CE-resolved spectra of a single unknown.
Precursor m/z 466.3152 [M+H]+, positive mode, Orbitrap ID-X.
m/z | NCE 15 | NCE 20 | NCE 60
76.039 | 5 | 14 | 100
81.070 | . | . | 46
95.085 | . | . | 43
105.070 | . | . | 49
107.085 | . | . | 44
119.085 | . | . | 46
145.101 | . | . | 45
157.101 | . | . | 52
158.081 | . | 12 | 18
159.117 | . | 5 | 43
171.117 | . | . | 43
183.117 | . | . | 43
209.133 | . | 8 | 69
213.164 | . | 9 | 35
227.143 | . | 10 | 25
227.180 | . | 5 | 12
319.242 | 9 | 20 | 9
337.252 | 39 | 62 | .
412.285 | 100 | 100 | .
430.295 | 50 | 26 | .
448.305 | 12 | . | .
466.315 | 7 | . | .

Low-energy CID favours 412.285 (C26H38NO3+), whereas high-energy CID favours 76.039 (C2H6NO2+).
1. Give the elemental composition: C26H43NO6
2. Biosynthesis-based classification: Terpenoids > Steroids > Cholane steroids
3. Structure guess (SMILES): CC(CCC(=O)NCC(=O)O)C1CCC2C3C(O)CC4CC(O)CCC4(C)C3CC(O)C12C
4. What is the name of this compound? Glycocholic acid
5. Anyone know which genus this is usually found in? Homo
